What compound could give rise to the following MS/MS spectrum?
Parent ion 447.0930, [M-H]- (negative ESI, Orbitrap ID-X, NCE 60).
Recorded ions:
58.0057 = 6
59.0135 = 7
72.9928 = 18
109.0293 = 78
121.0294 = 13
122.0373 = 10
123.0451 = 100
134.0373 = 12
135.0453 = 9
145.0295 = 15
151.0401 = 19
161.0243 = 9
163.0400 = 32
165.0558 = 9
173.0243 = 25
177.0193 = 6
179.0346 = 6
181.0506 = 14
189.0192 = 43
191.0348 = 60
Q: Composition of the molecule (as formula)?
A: C21H20O11
Q: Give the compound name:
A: Cimicifugic acid B
Q: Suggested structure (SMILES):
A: COc1ccc(C=CC(=O)OC(C(=O)O)C(O)(Cc2ccc(O)c(O)c2)C(=O)O)cc1O
Q: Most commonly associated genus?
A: Actaea
